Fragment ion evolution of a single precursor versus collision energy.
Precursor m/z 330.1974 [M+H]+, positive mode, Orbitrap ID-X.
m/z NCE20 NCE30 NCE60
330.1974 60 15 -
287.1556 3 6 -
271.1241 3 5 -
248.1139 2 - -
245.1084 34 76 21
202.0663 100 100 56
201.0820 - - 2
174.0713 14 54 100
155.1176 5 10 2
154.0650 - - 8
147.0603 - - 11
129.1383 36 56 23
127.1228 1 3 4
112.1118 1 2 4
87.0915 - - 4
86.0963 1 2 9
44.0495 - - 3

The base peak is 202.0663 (C12H9FNO+) when the collision energy is low and 174.0713 (C11H9FN+) when it is high.
fragments: 245.1084 C14H14FN2O+, 202.0663 C12H9FNO+, 174.0713 C11H9FN+, 129.1383 C7H17N2+
formula: C19H24FN3O
name: 2-[1-(4-FLUOROPHENYL)-1H-PYRROL-2-YL]-1-(4-PROPYLPIPERAZIN-1-YL)ETHAN-1-ONE
smiles: C(C(=O)N1CCN(CCC)CC1)c1cccn1-c1ccc(F)cc1
